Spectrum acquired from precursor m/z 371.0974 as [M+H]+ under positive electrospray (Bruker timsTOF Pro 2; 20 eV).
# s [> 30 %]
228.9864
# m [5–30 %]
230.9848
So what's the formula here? C16H23BrN2O3
Which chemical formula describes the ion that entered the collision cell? C16H24BrN2O3+
Enter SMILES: C1CC(NCc2cc(OC)c(OC)cc2Br)CCN1C(C)=O
